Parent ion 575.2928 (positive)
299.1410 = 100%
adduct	[2M+Na]+
formula	C12H24N2O3S
precursor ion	C24H48N4NaO6S2+
instrument	Bruker timsTOF Pro 2
collision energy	20 eV
ccs	236.8
